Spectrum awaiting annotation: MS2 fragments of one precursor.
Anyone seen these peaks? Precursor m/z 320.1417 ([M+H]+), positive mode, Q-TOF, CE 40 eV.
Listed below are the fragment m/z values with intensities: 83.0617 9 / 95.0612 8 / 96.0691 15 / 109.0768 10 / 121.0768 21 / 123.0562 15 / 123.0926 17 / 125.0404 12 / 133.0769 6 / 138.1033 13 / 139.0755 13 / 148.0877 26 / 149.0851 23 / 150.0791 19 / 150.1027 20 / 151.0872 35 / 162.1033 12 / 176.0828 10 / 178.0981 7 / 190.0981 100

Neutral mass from [M+H]+: 320.1417 - 1.0073 = 319.1344 Da.
Considering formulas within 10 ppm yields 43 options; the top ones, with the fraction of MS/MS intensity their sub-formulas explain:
C16H21N3O2S -3.2 ppm, 100%
C16H18FN3O3 +3.8 ppm, 100%
C12H17N9S +5.2 ppm, 100%
C19H17N3O2 +7.4 ppm, 100%
C11H16F3N7O -7.6 ppm, 100%
Coverage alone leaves C16H18FN3O3 and C12H17N9S tied. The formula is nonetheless C16H18FN3O3 (+3.8 ppm, RDBE 9).
Fragment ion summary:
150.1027 C8H12N3+, loss of C8H7FO3
150.0791 C8H10N2O+, loss of C8H9FNO2
125.0404 C7H6FO+, loss of C9H13N3O2
96.0691 C5H8N2+, loss of C11H11FNO3
83.0617 C4H7N2+, loss of C12H12FNO3
Here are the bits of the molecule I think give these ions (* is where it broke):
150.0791 *C1CCOC1c1nccn1C
125.0404 *COc1ccccc1F
96.0691 *C(*)c1nccn1C
83.0617 *c1nccn1C
Best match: n1ccn(C)c1C1OCCC1NC(=O)COc1ccccc1F [C16H18FN3O3]
